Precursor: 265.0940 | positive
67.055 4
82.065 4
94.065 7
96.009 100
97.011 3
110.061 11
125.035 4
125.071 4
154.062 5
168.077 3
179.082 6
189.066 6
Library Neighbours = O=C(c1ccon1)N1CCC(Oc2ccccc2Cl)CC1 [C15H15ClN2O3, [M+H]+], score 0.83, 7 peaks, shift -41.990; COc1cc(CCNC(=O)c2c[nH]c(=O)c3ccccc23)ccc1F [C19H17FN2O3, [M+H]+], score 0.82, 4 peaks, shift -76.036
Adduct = [M+H]+
Neutral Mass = 264.0859
Formula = C11H12N4O4
Fragments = 179.082 C9H11N2O2+, 154.062 C6H8N3O2+, 125.071 C6H9N2O+, 125.035 C5H5N2O2+, 110.061 C6H8NO+, 96.009 C4H2NO2+, 94.065 C6H8N+, 82.065 C5H8N+
Smiles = C1(c2n[nH]c(=O)o2)CCCN(C(=O)c2ccon2)C1
Instrument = Bruker timsTOF Pro 2
Collision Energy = 40 eV
